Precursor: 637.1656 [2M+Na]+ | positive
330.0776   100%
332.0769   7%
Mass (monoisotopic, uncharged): 307.0878. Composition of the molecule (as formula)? C15H17NO4S. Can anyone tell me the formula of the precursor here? C30H34N2NaO8S2+. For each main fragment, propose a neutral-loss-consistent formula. 330.0776 C15H17NNaO4S+. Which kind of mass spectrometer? Bruker timsTOF Pro 2. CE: 40 eV. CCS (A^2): 254.9.
